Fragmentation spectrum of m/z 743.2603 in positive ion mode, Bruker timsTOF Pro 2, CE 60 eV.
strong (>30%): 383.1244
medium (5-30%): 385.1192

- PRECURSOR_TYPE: [2M+Na]+
- What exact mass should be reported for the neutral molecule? 360.1353
- Based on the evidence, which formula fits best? C18H21ClN4O2
